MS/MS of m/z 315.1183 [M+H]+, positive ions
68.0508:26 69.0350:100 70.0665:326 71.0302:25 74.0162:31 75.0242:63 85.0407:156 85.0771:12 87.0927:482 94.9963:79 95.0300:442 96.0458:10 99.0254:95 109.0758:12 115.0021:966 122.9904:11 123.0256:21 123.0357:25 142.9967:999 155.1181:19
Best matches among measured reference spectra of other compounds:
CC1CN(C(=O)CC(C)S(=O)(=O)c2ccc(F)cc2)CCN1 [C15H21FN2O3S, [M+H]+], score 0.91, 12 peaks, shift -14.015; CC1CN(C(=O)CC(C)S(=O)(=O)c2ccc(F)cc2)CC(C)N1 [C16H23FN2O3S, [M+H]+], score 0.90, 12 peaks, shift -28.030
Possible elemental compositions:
C11H20F2N2O4S (-0.5 ppm), C12H13F3N6O (+2.3 ppm), C14H19FN2O3S (+3.1 ppm), C14H22ClF3S (+8.7 ppm); 53 CHNOPSFCl formulas within 10 ppm
Give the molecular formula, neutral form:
C14H19FN2O3S
Main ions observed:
142.9967 C6H4FOS+, 115.0021 C5H4FS+, 99.0254 C5H7S+, 95.0300 C6H4F+, 87.0927 C4H11N2+, 85.0407 C3H5N2O+, 70.0665 C4H8N+, 69.0350 C4H5O+
Motif-indicating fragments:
70.0665 = pyrrolinium (proline/pyrrolidine immonium)
Translate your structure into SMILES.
CC(CC(=O)N1CCC(N)C1)S(=O)(=O)c1ccc(F)cc1
Compound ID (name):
1-(3-aminopyrrolidin-1-yl)-3-(4-fluorobenzenesulfonyl)butan-1-one
Which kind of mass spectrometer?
Bruker timsTOF Pro 2
Energy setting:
60 eV
Collision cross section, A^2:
169.9
